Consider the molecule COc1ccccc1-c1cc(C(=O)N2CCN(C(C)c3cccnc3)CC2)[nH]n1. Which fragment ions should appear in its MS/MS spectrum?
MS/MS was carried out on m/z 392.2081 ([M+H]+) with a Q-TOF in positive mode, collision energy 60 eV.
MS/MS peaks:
77.0392	12.1 (C6H5+)
78.0345	17.4 (C5H4N+)
79.0544	6.8 (C6H7+)
91.0548	7.6 (C7H7+)
102.0470	12.3
106.0656	89.7 (C7H8N+)
108.0813	15.0 (C7H10N+)
115.0546	37.0
130.0418	48.3 (C7H4N3+)
186.0427	30.0
200.0823	10.7 (C11H10N3O+)
201.0663	100.0 (C11H9N2O2+)
Collision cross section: 197.8
